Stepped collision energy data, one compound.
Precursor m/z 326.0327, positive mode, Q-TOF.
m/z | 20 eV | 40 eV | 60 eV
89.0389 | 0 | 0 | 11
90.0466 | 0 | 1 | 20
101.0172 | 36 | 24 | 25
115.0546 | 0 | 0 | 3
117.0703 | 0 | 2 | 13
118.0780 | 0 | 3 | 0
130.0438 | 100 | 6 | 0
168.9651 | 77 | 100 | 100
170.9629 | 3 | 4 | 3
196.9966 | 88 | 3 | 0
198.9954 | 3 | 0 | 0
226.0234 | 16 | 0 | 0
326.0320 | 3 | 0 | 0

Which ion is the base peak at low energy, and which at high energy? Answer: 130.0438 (C4H8N3S+) and 168.9651 (C7H6Br+), respectively.
ADDUCT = [M+H]+
FRAGMENTS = 226.0234 C10H13BrN+, 196.9966 C9H10Br+, 168.9651 C7H6Br+, 130.0438 C4H8N3S+, 117.0703 C9H9+, 101.0172 C3H5N2S+
FORMULA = C13H16BrN3S
SMILES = CCC(NCc1nnc(C)s1)c1ccccc1Br
NAME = [1-(2-bromophenyl)propyl][(5-methyl-1,3,4-thiadiazol-2-yl)methyl]amine
